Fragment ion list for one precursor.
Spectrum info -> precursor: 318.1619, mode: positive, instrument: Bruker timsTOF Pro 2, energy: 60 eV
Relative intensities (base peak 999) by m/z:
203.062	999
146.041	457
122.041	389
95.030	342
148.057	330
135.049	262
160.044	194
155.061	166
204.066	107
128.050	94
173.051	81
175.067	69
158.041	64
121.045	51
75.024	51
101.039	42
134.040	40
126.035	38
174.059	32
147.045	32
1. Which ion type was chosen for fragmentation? [M+H]+
2. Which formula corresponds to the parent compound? C17H20FN3O2
3. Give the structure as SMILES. Cc1cn(-c2ccc(F)cc2)nc1C(=O)NC1(C)CCOCC1
